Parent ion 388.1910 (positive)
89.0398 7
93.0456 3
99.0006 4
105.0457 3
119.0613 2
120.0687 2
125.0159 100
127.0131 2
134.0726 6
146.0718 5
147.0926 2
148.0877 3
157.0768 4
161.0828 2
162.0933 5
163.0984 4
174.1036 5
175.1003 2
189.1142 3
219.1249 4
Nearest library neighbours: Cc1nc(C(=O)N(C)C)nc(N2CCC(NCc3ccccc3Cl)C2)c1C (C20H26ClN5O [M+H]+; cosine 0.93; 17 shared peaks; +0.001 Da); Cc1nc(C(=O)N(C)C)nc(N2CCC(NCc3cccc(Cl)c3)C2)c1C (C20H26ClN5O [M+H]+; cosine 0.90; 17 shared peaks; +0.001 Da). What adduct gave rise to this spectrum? [M+H]+. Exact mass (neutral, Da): 387.1826. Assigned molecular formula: C20H26ClN5O. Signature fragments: 125.0159 = chlorobenzyl. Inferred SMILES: Cc1nc(C(=O)N(C)C)nc(N2CCC(NCc3ccc(Cl)cc3)C2)c1C. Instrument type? Bruker timsTOF Pro 2. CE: 60 eV. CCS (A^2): 185.0.
